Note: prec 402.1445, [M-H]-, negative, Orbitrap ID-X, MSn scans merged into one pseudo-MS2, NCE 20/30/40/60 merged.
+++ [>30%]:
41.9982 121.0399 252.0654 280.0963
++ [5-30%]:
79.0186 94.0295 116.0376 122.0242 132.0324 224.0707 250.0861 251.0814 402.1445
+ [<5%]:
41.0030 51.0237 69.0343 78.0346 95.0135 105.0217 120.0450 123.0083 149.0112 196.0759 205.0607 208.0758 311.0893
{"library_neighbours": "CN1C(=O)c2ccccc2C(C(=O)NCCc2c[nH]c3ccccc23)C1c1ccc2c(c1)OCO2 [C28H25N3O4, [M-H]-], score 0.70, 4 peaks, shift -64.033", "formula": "C23H21N3O4", "precursor_ion": "C23H20N3O4-", "fragments": "280.0963 C17H14NO3-; 252.0654 C15H10NO3-; 251.0814 C15H11N2O2-; 121.0399 C6H5N2O-; 41.9982 CNO-", "diagnostic_ions": "41.9982 = cyanate", "smiles": "O=C(NC(Cc1ccccc1)C(=O)Nc1ccc2c(c1)OCCO2)c1cccnc1"}
